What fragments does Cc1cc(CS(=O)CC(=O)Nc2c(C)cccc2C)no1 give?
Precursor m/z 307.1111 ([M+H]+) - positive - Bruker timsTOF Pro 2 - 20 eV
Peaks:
97.053;4 <C5H7NO+> / 114.056;4 / 120.082;9 <C8H10N+> / 121.089;5 <C8H11N+> / 128.017;7 <C5H6NOS+> / 142.033;6 <C6H8NOS+> / 144.012;28 <C5H6NO2S+> / 148.077;5 <C9H10NO+> / 152.054;4 <C8H10NS+> / 160.076;100 <C10H10NO+> / 162.092;8 <C10H12NO+> / 163.099;8 <C10H13NO+> / 164.108;16 <C10H14NO+> / 180.103;6 / 186.023;9 <C7H8NO3S+> / 192.049;3 <C10H10NOS+> / 194.064;9 <C10H12NOS+> / 210.060;8 <C10H12NO2S+> / 215.119;17 / 289.102;16 <C15H17N2O2S+>
